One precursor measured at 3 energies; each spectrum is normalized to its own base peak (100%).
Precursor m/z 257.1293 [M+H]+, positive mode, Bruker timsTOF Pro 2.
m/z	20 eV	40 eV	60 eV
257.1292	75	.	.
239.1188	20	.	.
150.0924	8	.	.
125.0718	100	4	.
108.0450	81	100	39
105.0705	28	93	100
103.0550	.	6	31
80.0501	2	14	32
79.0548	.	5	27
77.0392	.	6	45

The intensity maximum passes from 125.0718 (C6H9N2O+) at low energy to 105.0705 (C8H9+) at high energy.
Question: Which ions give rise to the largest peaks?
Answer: 239.1188 C15H15N2O+, 125.0718 C6H9N2O+, 108.0450 C6H6NO+, 105.0705 C8H9+, 103.0550 C8H7+, 80.0501 C5H6N+, 79.0548 C6H7+, 77.0392 C6H5+
Question: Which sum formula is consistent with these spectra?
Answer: C15H16N2O2
Question: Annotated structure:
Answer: Cc1cccc(CC(=O)NCc2ncccc2O)c1
